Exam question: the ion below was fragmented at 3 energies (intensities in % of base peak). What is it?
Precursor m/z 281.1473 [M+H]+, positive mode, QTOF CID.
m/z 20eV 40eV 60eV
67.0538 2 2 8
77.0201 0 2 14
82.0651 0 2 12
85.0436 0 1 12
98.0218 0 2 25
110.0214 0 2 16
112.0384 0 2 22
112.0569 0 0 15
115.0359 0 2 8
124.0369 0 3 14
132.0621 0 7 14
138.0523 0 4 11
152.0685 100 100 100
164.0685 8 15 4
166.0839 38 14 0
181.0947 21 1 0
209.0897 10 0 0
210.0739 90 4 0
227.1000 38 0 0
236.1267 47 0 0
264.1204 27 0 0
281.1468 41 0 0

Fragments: 264.1204 C12H17F3NO2+; 236.1267 C11H17F3NO+; 227.1000 C8H14F3N2O2+; 210.0739 C8H11F3NO2+; 209.0897 C8H12F3N2O+; 181.0947 C7H12F3N2+; 166.0839 C7H11F3N+; 164.0685 C7H9F3N+
Formula: C12H19F3N2O2
Name: 1-[5-amino-2-(trifluoromethyl)piperidin-1-yl]-2-(cyclopropylmethoxy)ethan-1-one
Smiles: NC1CCC(C(F)(F)F)N(C(=O)COCC2CC2)C1
